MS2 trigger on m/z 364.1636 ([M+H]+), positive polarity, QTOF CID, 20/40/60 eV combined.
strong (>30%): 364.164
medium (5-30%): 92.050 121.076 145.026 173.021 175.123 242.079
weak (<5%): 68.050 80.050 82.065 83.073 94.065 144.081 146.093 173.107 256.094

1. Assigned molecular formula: C19H20F3N3O
2. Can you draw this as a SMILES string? O=C(NC1CCN(Cc2ccccn2)CC1)c1cccc(C(F)(F)F)c1
